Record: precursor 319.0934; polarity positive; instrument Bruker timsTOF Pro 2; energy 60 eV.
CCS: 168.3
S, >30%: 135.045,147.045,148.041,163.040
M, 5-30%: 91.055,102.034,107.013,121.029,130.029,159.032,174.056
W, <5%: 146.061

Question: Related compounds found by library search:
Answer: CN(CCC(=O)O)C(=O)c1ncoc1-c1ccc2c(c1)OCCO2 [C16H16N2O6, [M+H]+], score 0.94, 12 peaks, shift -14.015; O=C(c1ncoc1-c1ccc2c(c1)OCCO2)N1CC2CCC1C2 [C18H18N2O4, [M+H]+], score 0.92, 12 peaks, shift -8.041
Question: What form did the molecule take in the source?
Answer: [M+H]+
Question: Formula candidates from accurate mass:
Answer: C10H15ClF4N4O (-2.9 ppm), C15H14N2O6 (+2.9 ppm), C13H16F2N2O3S (+3.6 ppm), C18H16F2OS (-9.0 ppm); 75 CHNOPSFCl formulas within 10 ppm
Question: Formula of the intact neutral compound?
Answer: C15H14N2O6
Question: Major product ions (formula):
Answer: 148.041 C8H6NO2+, 135.045 C8H7O2+, 107.013 C6H3O2+
Question: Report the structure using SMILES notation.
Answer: CC(NC(=O)c1ncoc1-c1ccc2c(c1)OCCO2)C(=O)O
